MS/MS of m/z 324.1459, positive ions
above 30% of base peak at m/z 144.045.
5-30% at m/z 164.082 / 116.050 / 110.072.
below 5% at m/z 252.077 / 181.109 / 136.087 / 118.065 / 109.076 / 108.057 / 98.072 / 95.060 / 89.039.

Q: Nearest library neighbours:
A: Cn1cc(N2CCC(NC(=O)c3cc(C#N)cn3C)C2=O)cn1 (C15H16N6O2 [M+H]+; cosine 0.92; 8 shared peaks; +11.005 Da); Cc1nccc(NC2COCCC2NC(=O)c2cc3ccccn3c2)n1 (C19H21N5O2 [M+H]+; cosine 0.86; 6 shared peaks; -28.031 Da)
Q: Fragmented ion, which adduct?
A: [M+H]+
Q: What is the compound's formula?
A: C17H17N5O2
Q: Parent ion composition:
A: C17H18N5O2+
Q: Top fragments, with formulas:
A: 164.082 C8H10N3O+; 144.045 C9H6NO+; 116.050 C8H6N+
Q: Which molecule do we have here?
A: N-[1-(1-methyl-1H-pyrazol-4-yl)-2-oxopyrrolidin-3-yl]-1H-indole-2-carboxamide
Q: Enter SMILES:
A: Cn1cc(N2CCC(NC(=O)c3cc4ccccc4[nH]3)C2=O)cn1
Q: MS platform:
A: Bruker timsTOF Pro 2
Q: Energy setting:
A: 40 eV
Q: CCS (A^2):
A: 274.3
